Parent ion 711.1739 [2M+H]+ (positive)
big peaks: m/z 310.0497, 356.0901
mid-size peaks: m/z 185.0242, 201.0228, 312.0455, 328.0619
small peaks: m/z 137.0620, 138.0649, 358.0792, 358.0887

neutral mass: 355.0838
formula: C14H17N3O6S
precursor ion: C28H35N6O12S2+
smiles: CCOC(=O)c1cc(NS(=O)(=O)c2ccc(OC)c(OC)c2)[nH]n1
instrument: Bruker timsTOF Pro 2
collision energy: stepped 20/40/60 eV
ccs: 267.7
